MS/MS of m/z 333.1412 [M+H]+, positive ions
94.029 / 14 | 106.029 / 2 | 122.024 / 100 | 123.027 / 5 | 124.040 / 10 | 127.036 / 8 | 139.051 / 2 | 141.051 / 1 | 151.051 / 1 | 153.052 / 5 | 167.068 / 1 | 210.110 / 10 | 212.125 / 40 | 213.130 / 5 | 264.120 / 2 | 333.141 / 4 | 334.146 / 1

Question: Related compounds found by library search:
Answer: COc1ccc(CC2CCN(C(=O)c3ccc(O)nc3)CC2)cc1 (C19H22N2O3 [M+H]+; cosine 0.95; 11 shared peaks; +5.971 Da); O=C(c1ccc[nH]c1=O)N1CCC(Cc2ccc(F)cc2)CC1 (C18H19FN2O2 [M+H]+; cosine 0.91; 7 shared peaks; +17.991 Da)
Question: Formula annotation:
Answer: C18H18F2N2O2
Question: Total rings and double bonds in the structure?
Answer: 10
Question: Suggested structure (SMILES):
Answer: O=C(c1ccc(O)nc1)N1CCC(Cc2cccc(F)c2F)CC1
Question: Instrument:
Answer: Bruker timsTOF Pro 2
Question: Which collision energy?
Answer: 40 eV
Question: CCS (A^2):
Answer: 181.3
